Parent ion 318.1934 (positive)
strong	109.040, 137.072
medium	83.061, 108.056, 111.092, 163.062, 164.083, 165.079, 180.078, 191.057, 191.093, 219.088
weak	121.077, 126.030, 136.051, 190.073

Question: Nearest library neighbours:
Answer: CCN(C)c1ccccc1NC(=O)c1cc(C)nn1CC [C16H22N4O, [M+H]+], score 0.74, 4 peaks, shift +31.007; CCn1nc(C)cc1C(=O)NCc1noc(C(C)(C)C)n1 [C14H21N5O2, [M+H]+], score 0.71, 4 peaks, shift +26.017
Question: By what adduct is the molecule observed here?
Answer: [M+H]+
Question: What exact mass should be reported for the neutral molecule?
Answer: 317.1852
Question: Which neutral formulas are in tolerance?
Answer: C13H24FN5O3 (-0.6 ppm), C14H28N3O3P (-2.2 ppm), C16H23N5O2 (+3.0 ppm), C11H24ClN9 (+5.7 ppm), C21H23N3 (-9.7 ppm); 16 CHNOPSFCl formulas within 10 ppm
Question: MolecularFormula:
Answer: C16H23N5O2
Question: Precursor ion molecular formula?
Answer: C16H24N5O2+
Question: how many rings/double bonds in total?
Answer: 8
Question: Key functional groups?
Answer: amide; pyrazole
Question: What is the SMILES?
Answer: CCn1nc(C)cc1-c1nc(CC(=O)NC2CCCCC2)no1
Question: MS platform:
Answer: Bruker timsTOF Pro 2
Question: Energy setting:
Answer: 40 eV
Question: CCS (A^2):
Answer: 187.5
